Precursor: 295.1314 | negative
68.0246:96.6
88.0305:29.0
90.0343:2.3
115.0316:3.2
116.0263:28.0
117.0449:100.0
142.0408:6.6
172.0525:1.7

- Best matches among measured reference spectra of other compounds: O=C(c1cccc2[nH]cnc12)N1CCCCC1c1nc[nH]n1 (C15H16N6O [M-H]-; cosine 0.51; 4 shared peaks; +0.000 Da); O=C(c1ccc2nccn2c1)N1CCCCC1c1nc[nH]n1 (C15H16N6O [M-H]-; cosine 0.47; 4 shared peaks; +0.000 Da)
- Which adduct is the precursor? [M-H]-
- neutral_monoisotopic_mass: 296.1386
- Which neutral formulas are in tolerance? C15H16N6O (+0.4 ppm), C13H25ClO5 (-1.3 ppm), C12H25FN2OS2 (-1.9 ppm), C11H24N2O5S (-6.5 ppm), C17H25ClS (+7.2 ppm); 30 CHNOPSFCl formulas within 10 ppm
- what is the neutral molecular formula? C15H16N6O
- Ring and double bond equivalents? 11
- SMILES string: O=C(c1n[nH]c2ccccc12)N1CCCC1Cn1ccnn1
- Instrument: Bruker timsTOF Pro 2
- CE: 60 eV
- Collision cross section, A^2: 167.8
